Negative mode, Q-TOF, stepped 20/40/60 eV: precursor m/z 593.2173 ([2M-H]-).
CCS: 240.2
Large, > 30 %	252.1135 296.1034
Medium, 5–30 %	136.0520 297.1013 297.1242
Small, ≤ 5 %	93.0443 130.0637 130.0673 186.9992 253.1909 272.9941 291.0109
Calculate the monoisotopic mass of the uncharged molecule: 297.1113. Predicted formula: C16H15N3O3. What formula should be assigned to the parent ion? C32H29N6O6-. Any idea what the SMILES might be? Cc1cnc(C(=O)NC2CC(C(=O)O)c3ccccc32)cn1. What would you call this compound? 3-(5-methylpyrazine-2-amido)-2,3-dihydro-1H-indene-1-carboxylic acid.
